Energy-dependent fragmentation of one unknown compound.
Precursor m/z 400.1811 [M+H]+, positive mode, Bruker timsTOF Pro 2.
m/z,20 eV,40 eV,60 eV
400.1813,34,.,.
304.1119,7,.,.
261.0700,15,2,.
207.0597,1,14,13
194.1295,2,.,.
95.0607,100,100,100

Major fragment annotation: 261.0700 C13H13N2O2S+, 207.0597 C10H11N2OS+, 95.0607 C5H7N2+. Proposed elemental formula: C20H25N5O2S. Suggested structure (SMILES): CCN(Cc1cnn(C)c1)C(=O)CCn1cnc2sc3c(c2c1=O)CCCC3.
